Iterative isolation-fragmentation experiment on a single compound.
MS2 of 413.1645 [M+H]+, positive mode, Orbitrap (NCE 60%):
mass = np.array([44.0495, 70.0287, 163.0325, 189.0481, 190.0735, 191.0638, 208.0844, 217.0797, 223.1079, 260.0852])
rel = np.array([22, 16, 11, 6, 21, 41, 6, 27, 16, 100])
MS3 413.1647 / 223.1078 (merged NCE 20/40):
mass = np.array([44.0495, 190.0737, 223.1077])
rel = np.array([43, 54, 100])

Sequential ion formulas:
C21H25N4O3S+, minus C10H10N2S gives C11H15N2O3+
Q: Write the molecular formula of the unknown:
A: C21H24N4O3S
Q: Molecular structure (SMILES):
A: COc1cccc(NC(=O)NCCn2nc(-c3ccsc3)cc2C2CC2)c1OC
